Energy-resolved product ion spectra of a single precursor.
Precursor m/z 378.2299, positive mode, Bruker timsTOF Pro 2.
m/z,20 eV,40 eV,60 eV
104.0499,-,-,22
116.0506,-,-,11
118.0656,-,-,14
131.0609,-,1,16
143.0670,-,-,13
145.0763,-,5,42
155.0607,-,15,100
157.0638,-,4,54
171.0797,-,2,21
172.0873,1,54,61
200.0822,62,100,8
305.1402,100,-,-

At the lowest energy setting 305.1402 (C18H17N4O+) is the base peak; at the highest, 155.0607 (C10H7N2+) is.
Q: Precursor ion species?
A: [M+H]+
Q: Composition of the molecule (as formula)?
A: C22H27N5O
Q: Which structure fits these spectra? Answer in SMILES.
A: CCN(CC)Cc1ccc(NC(=O)c2cccc(Nc3cnn(C)c3)c2)cc1
